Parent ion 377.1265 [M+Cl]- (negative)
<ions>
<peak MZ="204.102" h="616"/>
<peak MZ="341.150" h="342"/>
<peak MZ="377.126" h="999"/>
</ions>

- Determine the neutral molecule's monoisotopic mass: 342.1580
- Formulas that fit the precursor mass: C20H23FN2S (+1.5 ppm), C12H19FN8O3 (+2.0 ppm), C19H22N2O4 (-2.5 ppm), C10H24FN6O4P (-2.8 ppm); 26 CHNOPSFCl formulas within 5 ppm
- What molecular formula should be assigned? C19H22N2O4
- Label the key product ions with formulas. 341.150 C19H21N2O4-
- What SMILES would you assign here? CC(O)(CCc1ccccc1)CNC(=O)Nc1ccc2c(c1)OCO2
- MS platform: Orbitrap ID-X
- Collision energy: NCE 20%
